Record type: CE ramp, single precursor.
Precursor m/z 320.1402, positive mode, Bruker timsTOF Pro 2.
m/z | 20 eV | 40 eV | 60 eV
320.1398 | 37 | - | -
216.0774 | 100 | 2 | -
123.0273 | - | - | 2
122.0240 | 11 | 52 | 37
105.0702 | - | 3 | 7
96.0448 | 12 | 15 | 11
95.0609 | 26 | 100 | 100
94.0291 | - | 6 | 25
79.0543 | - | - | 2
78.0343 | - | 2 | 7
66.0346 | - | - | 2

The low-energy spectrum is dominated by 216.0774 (C11H10N3O2+), the high-energy spectrum by 95.0609 (C5H7N2+).
ADDUCT: [M+H]+
FORMULA: C19H17N3O2
SMILES: c1cnccc1NC(=O)c1ccc(OC(C)c2ccccc2)nc1
